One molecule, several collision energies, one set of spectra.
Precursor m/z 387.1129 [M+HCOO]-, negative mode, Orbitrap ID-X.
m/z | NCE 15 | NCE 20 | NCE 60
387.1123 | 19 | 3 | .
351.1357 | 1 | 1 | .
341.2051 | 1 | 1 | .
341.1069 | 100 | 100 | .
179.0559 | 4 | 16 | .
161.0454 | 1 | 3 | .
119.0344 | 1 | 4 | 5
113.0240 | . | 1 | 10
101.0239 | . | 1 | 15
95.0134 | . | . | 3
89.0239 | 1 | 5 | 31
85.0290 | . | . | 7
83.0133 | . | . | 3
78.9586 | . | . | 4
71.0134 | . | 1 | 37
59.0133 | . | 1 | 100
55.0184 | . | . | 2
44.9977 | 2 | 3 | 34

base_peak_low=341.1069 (C12H21O11-); base_peak_high=59.0133 (C2H3O2-)
- Peak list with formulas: 341.1069 C12H21O11-, 179.0559 C6H11O6-, 101.0239 C4H5O3-, 89.0239 C3H5O3-, 71.0134 C3H3O2-, 59.0133 C2H3O2-, 44.9977 CHO2-
- Molecular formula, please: C12H22O11
- State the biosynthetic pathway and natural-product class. Carbohydrates / Saccharides / Disaccharides
- Annotated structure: C1(CO)OC(OC2OC(CO)C(O)C(O)C2O)C(O)C(O)C1O
- Exam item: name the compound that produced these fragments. trehalose
